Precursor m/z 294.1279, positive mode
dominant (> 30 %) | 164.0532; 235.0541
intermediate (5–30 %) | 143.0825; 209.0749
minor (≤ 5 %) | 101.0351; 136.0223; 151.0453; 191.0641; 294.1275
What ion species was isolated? [M+H]+. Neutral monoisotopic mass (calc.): 293.1198. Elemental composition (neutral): C14H19N3O2S. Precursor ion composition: C14H20N3O2S+. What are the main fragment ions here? 235.0541 C11H11N2O2S+, 209.0749 C10H13N2OS+, 164.0532 C9H10NS+, 143.0825 C6H11N2O2+. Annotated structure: CC(C)NC(=O)NC(=O)CN1CCSc2ccccc21. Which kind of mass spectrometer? Bruker timsTOF Pro 2. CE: 20 eV.
